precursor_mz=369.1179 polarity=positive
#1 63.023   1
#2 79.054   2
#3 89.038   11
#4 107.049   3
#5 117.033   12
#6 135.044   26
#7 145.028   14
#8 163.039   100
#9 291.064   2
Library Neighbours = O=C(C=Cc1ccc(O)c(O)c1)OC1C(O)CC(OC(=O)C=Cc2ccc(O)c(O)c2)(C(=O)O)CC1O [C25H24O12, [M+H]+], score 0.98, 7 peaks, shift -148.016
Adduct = [M+H]+
Neutral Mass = 368.1107
Formula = C17H20O9
Precursor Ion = C17H21O9+
Diagnostic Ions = 163.039 = caffeoyl acylium
Class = Organooxygen compounds / Alcohols and polyols
Np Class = Shikimates and Phenylpropanoids > Phenylpropanoids (C6-C3)
Smiles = c1cc(C=CC(=O)OC2CC(O)(C(=O)OC)CC(O)C2O)cc(O)c1O
Reported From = Sinoadina racemosa, Chimarrhis turbinata, Centaurea bracteata and 15 more
Instrument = Orbitrap ID-X
Collision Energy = NCE 15/20/60 merged
